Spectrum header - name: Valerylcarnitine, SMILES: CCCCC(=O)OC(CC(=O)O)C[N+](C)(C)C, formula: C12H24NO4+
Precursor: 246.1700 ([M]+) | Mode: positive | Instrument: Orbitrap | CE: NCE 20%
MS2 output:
strong (>30%): 85.028 246.170
medium (5-30%): 60.081 187.097
weak (<5%): 85.065 144.102
